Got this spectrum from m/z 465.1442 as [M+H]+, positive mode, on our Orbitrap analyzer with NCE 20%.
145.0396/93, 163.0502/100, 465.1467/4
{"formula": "C23H21ClN6O3", "fragments": "163.0502 C8H7N2O2+, 145.0396 C8H5N2O+", "smiles": "COCCOc1nc(-c2ccc(Cl)nc2)nc2c1CN(C(=O)c1ncn3ccccc13)CC2", "name": "THPP-1"}
